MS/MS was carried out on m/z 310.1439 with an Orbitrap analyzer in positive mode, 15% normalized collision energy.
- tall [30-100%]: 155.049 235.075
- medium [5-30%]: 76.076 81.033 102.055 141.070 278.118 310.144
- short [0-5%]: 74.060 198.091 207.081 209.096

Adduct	[M+H]+
Neutral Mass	309.1365
Precursor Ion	C19H20NO3+
Fragments	278.118 C18H16NO2+, 235.075 C16H11O2+, 155.049 C11H7O+, 102.055 C4H8NO2+, 81.033 C5H5O+
Neutral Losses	CH4O (methanol) to 278.118
Formula	C19H19NO3
Rdbe	11
Groups	amide; methoxy; benzene ring; furan
Smiles	COCCN(Cc1ccoc1)C(=O)c1cccc2ccccc12
